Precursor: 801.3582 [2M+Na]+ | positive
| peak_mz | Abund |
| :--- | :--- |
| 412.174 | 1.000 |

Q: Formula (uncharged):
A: C21H27NO6
Q: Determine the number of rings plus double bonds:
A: 9
Q: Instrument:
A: Bruker timsTOF Pro 2
Q: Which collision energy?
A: 40 eV
Q: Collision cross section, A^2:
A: 272.8
